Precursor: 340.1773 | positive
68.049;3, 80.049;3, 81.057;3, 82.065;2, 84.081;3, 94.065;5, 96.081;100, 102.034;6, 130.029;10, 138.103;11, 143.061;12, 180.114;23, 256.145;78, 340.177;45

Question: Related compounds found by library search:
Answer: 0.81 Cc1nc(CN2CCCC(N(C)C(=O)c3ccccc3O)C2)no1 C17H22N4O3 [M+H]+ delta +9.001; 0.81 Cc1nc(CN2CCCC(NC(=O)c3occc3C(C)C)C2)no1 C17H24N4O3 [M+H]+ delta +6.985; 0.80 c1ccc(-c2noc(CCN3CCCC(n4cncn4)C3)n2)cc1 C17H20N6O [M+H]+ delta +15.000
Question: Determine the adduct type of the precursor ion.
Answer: [M+H]+
Question: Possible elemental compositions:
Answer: C18H21N5O2 (+1.5 ppm), C12H23F2N5O4 (-5.3 ppm), C13H21F4N5O (+5.3 ppm), C18H26FNO2S (+9.4 ppm); 34 CHNOPSFCl formulas within 10 ppm
Question: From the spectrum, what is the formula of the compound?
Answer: C18H21N5O2
Question: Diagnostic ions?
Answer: 84.081 = tetrahydropyridinium (piperidine type)
Question: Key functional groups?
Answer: amide; tertiary amine; nitrile; benzene ring; piperidine
Question: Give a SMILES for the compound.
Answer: Cc1nc(CN2CCCC(N(C)C(=O)c3ccc(C#N)cc3)C2)no1
Question: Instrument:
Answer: Bruker timsTOF Pro 2
Question: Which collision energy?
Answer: stepped 20/40/60 eV
Question: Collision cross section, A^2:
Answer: 186.8
